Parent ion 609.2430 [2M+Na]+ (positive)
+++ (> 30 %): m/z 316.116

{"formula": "C15H19NO5", "instrument": "Bruker timsTOF Pro 2", "collision_energy": "40 eV", "ccs": "226.3"}
